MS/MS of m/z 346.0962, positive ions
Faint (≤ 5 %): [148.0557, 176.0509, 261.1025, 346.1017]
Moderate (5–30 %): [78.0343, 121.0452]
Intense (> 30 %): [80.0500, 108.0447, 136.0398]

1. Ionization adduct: [M+H]+
2. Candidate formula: C17H16ClN3O3
3. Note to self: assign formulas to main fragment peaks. 136.0398 C7H6NO2+, 108.0447 C6H6NO+, 80.0500 C5H6N+, 78.0343 C5H4N+
4. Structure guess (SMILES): O=C(Cn1ccccc1=O)NC1CCN(c2cccc(Cl)c2)C1=O
5. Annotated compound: N-[1-(3-chlorophenyl)-2-oxopyrrolidin-3-yl]-2-(2-oxo-1,2-dihydropyridin-1-yl)acetamide
6. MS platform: Bruker timsTOF Pro 2
7. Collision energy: stepped 20/40/60 eV
8. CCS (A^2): 254.2
